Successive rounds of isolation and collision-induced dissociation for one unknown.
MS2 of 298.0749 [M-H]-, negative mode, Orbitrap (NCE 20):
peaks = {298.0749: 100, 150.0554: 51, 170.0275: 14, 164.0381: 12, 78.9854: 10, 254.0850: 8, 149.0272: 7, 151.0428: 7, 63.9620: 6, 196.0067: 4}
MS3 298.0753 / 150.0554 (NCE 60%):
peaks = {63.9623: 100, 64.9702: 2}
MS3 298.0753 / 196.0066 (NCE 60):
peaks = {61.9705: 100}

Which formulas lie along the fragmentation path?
C13H16NO5S-, minus C5H8O3S gives C8H8NO2-
C13H16NO5S-, minus C5H10O2 gives C8H6NO3S-
{"formula": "C13H17NO5S", "smiles": "O=C(O)c1cccc(CNS(=O)(=O)CC2CCCO2)c1"}
